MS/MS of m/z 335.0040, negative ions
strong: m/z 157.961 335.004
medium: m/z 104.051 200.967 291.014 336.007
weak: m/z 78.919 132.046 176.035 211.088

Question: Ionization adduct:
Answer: [M-H]-
Question: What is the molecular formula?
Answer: C14H13BrN2O3
Question: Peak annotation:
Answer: 291.014 C13H12BrN2O-; 200.967 C6H6BrN2O-; 157.961 C5H5BrN-; 104.051 C7H6N-; 78.919 Br-
Question: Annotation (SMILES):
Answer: Cn1cc(Br)cc1C(=O)NCc1cccc(C(=O)O)c1
Question: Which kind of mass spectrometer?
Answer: Bruker timsTOF Pro 2
Question: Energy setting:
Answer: 20 eV
Question: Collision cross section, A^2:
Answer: 177.8
